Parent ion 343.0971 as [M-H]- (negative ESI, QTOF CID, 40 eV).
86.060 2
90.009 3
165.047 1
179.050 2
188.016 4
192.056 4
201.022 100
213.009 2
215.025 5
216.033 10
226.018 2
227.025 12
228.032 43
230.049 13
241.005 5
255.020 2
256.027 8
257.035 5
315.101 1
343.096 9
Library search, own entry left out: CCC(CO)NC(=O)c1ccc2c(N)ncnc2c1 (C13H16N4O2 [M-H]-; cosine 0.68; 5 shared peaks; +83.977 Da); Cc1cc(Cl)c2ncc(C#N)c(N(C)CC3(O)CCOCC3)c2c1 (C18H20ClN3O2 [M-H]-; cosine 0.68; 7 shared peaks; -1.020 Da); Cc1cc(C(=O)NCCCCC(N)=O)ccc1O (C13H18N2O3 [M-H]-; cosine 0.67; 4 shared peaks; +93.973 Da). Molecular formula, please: C17H17ClN4O2. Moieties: amide; nitrile; benzene ring; pyridine; morpholine; aryl chloride. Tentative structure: Cc1cc(Cl)c2ncc(C#N)c(NCC(=O)N3CCOCC3)c2c1.
